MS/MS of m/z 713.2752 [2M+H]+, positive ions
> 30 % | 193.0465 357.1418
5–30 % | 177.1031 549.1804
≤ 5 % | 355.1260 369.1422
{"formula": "C20H18F2N2O2", "precursor_ion": "C40H37F4N4O4+", "smiles": "CNC(=O)c1cccc(NCc2ccc(-c3c(F)cccc3F)o2)c1C", "instrument": "Bruker timsTOF Pro 2", "collision_energy": "20 eV", "ccs": "250.6"}
